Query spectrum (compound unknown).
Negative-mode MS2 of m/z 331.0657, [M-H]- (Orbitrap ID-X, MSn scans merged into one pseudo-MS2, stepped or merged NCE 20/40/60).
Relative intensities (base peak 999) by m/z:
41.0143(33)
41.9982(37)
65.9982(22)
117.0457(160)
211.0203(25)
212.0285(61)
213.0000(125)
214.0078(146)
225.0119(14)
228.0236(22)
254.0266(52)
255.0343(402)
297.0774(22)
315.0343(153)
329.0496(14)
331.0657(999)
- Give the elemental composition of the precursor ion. C18H11N4OS-
- Elemental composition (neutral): C18H12N4OS
- What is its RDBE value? 15
- Structural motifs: nitrile, benzene ring, pyridine, thiophene, pyrazole
- Predicted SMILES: Cc1nn(-c2ccccc2)c2[nH]c(=O)c(C#N)c(-c3cccs3)c12
